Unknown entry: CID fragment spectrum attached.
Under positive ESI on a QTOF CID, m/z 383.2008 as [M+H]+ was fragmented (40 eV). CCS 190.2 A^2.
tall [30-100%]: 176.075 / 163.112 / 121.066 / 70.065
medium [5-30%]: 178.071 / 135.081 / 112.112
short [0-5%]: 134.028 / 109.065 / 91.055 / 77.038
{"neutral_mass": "382.1926", "fragments": "176.075 C7H14NO2S+, 163.112 C11H15O+, 135.081 C9H11O+, 121.066 C8H9O+, 70.065 C4H8N+", "formula": "C19H30N2O4S", "rdbe": "6", "smiles": "CCCS(=O)(=O)N1CCCC1C(=O)NCC(C)(C)c1ccc(OC)cc1"}
